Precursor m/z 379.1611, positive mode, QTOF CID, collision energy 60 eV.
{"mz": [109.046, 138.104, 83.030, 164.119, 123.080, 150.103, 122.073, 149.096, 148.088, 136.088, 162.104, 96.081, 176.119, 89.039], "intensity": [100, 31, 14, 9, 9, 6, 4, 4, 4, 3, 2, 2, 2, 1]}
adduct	[M+H]+
formula	C18H23FN4O2S
name	2-{4-[(3-fluorophenyl)methanesulfonyl]piperazin-1-yl}-4-(propan-2-yl)pyrimidine
smiles	CC(C)c1ccnc(N2CCN(S(=O)(=O)Cc3cccc(F)c3)CC2)n1
